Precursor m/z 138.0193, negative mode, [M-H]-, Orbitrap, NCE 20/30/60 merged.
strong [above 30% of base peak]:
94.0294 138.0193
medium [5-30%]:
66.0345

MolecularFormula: C6H5NO3
Biosynthetic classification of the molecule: Amino acids and Peptides / Small peptides
Best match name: 3-HYDROXYPICOLINIC ACID
Candidate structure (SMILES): O=C(O)c1ncccc1O
Biological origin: Streptomyces virginiae, Aloe africana
